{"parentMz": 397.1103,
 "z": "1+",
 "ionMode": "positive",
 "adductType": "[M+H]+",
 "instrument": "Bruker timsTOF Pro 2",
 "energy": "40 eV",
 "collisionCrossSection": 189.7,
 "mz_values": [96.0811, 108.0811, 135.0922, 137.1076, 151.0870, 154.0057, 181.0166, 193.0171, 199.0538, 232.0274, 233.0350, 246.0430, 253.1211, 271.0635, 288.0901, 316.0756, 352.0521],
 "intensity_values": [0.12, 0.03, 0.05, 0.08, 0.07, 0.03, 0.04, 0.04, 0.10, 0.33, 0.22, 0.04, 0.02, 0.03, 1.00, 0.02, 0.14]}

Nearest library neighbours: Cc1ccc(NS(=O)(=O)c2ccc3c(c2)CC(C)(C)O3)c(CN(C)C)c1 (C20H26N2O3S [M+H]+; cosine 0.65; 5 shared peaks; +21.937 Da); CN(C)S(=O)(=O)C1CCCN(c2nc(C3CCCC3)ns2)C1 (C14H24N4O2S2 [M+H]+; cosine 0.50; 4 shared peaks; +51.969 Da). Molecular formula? C17H21ClN4O3S. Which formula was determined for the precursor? C17H22ClN4O3S+. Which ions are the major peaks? 352.0521 C15H15ClN3O3S+; 199.0538 C8H11N2O2S+; 181.0166 C8H6ClN2O+; 137.1076 C8H13N2+; 135.0922 C8H11N2+. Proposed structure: c1(Cl)ccc(C(=O)N(C)C)c(NS(=O)(=O)c2cn3c(n2)CCCC3C)c1.
